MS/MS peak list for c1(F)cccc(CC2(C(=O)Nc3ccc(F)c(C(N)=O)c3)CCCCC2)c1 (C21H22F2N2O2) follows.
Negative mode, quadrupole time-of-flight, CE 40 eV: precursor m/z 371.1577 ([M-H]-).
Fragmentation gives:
mz,intensity
371.159,100
153.047,94
261.106,32
110.042,18
328.154,17
109.046,6
218.099,4
136.019,2
